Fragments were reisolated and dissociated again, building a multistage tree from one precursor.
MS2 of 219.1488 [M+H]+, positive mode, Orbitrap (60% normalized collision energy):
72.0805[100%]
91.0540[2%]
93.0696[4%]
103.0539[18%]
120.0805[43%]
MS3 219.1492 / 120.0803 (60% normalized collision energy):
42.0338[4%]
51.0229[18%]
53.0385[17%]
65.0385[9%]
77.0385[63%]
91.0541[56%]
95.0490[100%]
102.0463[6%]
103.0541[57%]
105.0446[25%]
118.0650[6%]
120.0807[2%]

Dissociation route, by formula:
C13H19N2O+, minus C5H9NO gives C8H10N+
Molecular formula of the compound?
C13H18N2O
Resolved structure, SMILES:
CN1C(=O)C(Cc2ccccc2)NC1(C)C
